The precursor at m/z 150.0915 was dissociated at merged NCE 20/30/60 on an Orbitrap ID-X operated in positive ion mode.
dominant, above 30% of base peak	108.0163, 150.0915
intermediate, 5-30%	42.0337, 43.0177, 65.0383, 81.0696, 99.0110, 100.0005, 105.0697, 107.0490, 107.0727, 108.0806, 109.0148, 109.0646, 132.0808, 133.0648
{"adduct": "[M+H-H2O]+", "formula": "C9H13NO2", "class": "Pyridines and derivatives / Hydropyridines", "smiles": "CC(=O)C1=C(C)NC(C)CC1=O"}
